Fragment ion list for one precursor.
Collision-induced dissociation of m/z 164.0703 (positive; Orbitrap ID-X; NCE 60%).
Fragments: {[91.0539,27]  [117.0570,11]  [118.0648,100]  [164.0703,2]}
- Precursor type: [M+H]+
- Formula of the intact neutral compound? C9H9NO2
- Give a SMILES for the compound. O=C(O)C1Cc2ccncc2C1
